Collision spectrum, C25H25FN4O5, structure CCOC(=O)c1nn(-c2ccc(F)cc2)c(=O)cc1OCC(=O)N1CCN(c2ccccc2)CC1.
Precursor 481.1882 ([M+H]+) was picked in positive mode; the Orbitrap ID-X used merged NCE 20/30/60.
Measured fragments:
[56.050 | 75 / 104.050 | 31 / 106.065 | 50 / 113.040 | 36 / 118.065 | 56 / 123.036 | 112 / 131.073 | 72 / 132.081 | 176 / 147.092 | 41 / 159.092 | 999 / 160.076 | 44 / 160.100 | 316 / 161.108 | 53 / 173.108 | 154 / 201.102 | 229 / 203.118 | 44 / 247.052 | 39 / 407.152 | 229 / 435.147 | 431 / 481.188 | 310]
